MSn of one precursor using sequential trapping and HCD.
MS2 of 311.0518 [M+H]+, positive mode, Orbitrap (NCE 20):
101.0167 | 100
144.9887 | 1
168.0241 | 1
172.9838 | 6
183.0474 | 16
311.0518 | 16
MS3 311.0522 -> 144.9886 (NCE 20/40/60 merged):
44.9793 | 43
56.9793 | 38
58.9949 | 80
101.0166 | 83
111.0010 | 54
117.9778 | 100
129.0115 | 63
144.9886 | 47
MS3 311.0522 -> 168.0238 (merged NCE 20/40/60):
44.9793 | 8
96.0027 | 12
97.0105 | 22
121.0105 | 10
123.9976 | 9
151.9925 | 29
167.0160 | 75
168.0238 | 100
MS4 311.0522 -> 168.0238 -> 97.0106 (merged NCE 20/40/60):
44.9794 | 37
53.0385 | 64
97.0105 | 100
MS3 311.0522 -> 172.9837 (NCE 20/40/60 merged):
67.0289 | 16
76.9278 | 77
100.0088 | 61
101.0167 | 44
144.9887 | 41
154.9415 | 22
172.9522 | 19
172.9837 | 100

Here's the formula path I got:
C13H15N2O3S2+ -(C9H10O3)-> C4H5N2S2+
C13H15N2O3S2+ -(C5H7N2OS)-> C8H8O2S+
C13H15N2O3S2+ -(C8H10O2)-> C5H5N2OS2+
Which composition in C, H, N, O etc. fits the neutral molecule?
C13H14N2O3S2
Connectivity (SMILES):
COc1cccc(SCC(=O)Nc2nccs2)c1OC
Molecule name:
2-[(2,3-dimethoxyphenyl)sulfanyl]-N-(1,3-thiazol-2-yl)acetamide
